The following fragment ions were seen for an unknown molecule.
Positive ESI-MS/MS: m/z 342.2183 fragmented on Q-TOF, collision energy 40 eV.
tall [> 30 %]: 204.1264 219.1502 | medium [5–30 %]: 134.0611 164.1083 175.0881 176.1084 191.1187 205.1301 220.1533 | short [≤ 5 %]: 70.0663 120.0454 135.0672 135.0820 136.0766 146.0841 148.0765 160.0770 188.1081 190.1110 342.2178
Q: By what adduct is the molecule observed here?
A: [M+H]+
Q: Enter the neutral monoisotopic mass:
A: 341.2103
Q: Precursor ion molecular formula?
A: C20H28N3O2+
Q: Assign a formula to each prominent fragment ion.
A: 219.1502 C13H19N2O+, 204.1264 C12H16N2O+, 176.1084 C11H14NO+, 164.1083 C10H14NO+, 134.0611 C8H8NO+
Q: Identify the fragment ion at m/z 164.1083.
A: C10H14NO+
Q: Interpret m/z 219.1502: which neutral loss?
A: C7H9NO
Q: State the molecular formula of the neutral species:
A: C20H27N3O2
Q: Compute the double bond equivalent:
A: 9
Q: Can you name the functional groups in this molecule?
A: tertiary amine; aniline nitrogen; benzene ring; piperazine
Q: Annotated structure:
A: CCOc1ccccc1N1CCN(Cc2noc3c2CCCC3)CC1
